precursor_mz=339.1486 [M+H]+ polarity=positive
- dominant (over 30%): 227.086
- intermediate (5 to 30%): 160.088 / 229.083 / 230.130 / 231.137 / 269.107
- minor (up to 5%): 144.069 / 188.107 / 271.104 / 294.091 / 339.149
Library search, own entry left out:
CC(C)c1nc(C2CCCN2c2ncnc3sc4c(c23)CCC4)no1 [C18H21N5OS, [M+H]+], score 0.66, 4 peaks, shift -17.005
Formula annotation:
C15H22N4O3S
Peak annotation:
269.107 C11H17N4O2S+; 230.130 C13H16N3O+; 227.086 C10H15N2O2S+; 160.088 C9H10N3+
2D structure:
CCCc1nc(CNc2ccc(C)c(S(=O)(=O)N(C)C)c2)no1
Instrument:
Bruker timsTOF Pro 2
Collision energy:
20 eV
Collision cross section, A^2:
173.0
